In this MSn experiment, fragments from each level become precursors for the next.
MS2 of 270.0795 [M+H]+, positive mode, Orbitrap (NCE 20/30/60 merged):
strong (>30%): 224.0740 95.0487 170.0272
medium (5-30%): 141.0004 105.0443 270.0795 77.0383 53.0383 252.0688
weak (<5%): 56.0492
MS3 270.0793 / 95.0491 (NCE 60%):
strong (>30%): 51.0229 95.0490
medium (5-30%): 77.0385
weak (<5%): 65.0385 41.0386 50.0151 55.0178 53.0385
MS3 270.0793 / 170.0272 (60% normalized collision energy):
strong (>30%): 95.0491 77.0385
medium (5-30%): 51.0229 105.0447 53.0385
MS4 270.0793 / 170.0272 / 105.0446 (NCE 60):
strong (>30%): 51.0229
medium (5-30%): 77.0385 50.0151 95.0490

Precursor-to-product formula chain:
C12H16NO4S+, minus C6H9NO3S gives C6H7O+
C12H16NO4S+, minus C5H8O2 gives C7H8NO2S+
1. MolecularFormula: C12H15NO4S
2. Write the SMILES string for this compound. O=C(O)C1CCCN(S(=O)(=O)c2ccccc2)C1
